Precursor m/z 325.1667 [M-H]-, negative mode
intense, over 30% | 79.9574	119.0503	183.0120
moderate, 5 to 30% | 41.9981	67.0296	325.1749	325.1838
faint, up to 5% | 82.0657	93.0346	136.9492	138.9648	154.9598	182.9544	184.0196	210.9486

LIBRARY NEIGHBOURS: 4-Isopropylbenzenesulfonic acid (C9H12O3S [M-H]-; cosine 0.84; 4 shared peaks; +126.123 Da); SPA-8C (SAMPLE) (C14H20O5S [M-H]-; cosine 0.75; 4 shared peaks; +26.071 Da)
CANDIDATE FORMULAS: C18H22N4O2 (-0.9 ppm), C13H22F4N4O (+3.1 ppm), C15H28F2O3S (+3.8 ppm); 17 CHNOPSFCl formulas within 5 ppm
FORMULA: C18H22N4O2
FRAGMENTS: 119.0503 C8H7O-; 67.0296 C3H3N2-; 41.9981 CNO-
GROUPS: amide, lactam, benzene ring, pyrazole
SMILES: CC(C)n1nccc1C(=O)NC1CCC(=O)NC1c1ccccc1
NAME: rac-N-[(2R,3S)-6-oxo-2-phenylpiperidin-3-yl]-1-(propan-2-yl)-1H-pyrazole-5-carboxamide
INSTRUMENT: Orbitrap ID-X, MSn scans merged into one pseudo-MS2
COLLISION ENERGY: merged NCE 20/40/45/60
